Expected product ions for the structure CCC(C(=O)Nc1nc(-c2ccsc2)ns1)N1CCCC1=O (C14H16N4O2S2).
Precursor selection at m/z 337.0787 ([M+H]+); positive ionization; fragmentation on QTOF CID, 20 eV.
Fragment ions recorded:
86.060	4
126.092	100
152.071	5
154.087	70
158.064	2
168.989	2
184.000	5
228.079	2
252.026	4
337.079	33
